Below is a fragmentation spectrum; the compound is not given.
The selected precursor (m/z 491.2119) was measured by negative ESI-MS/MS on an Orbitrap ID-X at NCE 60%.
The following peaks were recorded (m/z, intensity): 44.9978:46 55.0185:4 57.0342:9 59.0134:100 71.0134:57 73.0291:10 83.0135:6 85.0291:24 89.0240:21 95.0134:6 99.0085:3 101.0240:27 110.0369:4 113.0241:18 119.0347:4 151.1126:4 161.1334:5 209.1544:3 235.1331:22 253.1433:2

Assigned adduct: [M+HCOO]-. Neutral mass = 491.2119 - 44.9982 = 446.2137 Da.
5 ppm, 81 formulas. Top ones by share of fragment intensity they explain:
C18H26N10O4 -0.3 ppm, 100%
C25H34O5S +2.2 ppm, 100%
C21H34O10 -3.4 ppm, 100%
Coverage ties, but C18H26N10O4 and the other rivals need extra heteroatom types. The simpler C21H34O10 is right (-3.4 ppm; RDBE 5).
Major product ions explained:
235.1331 C14H19O3-, loss of C8H16O9
113.0241 C5H5O3-, loss of C17H30O9; hexuronic-acid or hexose ring fragment
101.0240 C4H5O3-, loss of C18H30O9
89.0240 C3H5O3-, loss of C19H30O9
85.0291 C4H5O2-, loss of C18H30O10
73.0291 C3H5O2-, loss of C19H30O10
71.0134 C3H3O2-, loss of C19H32O10
59.0134 C2H3O2-, loss of C20H32O10; acetate or sugar cross-ring ion
44.9978 CHO2-, loss of C21H34O10
Substructures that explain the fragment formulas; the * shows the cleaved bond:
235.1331 *C(C)(C)C1CCC2(*)OC(=O)CC2C(C(C)=O)C1
113.0241 *C1CC(=O)OC1(*)CO
101.0240 *C(O)C(O)C(*)CO
73.0291 *C(O)C(*)CO
Which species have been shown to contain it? Atractylodes lancea, Atractylodes japonica
Final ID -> CC(=O)C1CC(C(C)(C)OC2OC(CO)C(O)C(O)C2O)CCC2(CO)OC(=O)CC12 | C21H34O10
